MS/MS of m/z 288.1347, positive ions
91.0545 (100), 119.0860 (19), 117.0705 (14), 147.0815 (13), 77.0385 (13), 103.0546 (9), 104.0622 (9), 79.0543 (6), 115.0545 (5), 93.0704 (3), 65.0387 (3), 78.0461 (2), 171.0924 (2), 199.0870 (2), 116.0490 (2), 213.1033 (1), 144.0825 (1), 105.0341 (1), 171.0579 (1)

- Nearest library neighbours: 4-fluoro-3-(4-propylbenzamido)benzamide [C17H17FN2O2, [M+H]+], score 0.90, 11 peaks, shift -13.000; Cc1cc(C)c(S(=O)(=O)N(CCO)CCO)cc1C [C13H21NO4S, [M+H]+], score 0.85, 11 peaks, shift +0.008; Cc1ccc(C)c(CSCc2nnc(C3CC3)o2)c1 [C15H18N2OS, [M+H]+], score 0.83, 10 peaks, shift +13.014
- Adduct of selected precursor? [M+H]+
- What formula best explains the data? C15H17N3O3
- Contained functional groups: carboxylic acid; amide; benzene ring; pyrazole
- Can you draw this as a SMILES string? CC(C)c1cccc(C(=O)Nc2cnn(CC(=O)O)c2)c1
- MS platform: Bruker timsTOF Pro 2
- CE: 60 eV
- Collision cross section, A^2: 179.6
